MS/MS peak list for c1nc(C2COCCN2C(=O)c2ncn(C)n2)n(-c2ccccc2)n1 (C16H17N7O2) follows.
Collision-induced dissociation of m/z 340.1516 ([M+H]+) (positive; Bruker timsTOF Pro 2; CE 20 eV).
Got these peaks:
strong (>30%): 110.035 [C4H4N3O+] 195.088 [C8H11N4O2+] 255.099 340.152 [C16H18N7O2+]
medium (5-30%): 153.078 [C6H9N4O+]
weak (<5%): 146.072 [C8H8N3+] 188.083 [C10H10N3O+]
CCS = 176.1
